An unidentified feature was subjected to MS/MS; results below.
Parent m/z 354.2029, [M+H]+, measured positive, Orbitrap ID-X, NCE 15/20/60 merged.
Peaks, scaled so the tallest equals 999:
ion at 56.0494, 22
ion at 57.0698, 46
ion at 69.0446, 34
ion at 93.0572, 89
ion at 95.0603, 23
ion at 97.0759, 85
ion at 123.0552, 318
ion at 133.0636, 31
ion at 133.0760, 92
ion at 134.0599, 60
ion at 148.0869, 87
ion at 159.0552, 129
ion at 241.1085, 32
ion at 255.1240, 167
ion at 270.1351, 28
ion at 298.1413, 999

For [M+H]+ the neutral molecule weighs 354.2029 - 1.0073 = 353.1956.
5 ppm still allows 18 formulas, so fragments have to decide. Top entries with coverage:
C10H27N9O3S -0.4 ppm, 68%
C18H31N3S2 -0.9 ppm, 77%
C13H23F4N7 +1.5 ppm, 68%
C17H27N3O5 +1.6 ppm, 93%
C18H23N7O -2.2 ppm, 100%
The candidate C18H23N7O wins on explained fragment intensity; error -2.2 ppm, RDBE 11.
Working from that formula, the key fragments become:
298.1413 C14H16N7O+, loss of butene (C4H8)
159.0552 C9H7N2O+, loss of C9H17N5
133.0760 C8H9N2+, loss of C10H15N5O
123.0552 C6H7N2O+, loss of C12H17N5
93.0572 C6H7N+, loss of C12H17N6O
It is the C18H23N7O compound drawn as N(C(=O)c1cnn(C(C)(C)C)c1CC)c1cccc(-c2nnnn2C)c1.
